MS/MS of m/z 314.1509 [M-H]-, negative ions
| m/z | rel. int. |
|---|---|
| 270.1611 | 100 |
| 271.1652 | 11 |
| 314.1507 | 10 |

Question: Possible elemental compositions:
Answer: C17H21N3O3 (-0.4 ppm), C14H25ClF3NO (+1.6 ppm), C12H21F4N3O2 (+3.8 ppm), C10H18FN9O2 (+4.5 ppm); 34 CHNOPSFCl formulas within 10 ppm
Question: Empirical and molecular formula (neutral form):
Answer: C17H21N3O3
Question: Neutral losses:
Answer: CO2 (carbon dioxide) to 270.1611
Question: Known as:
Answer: 2-{[methyl(1-phenylpiperidin-3-yl)amino]methyl}-1,3-oxazole-4-carboxylic acid
Question: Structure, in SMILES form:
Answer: C1(N(C)Cc2nc(C(=O)O)co2)CCCN(c2ccccc2)C1
Question: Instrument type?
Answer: Bruker timsTOF Pro 2
Question: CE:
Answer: 20 eV
Question: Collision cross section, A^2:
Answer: 205.1
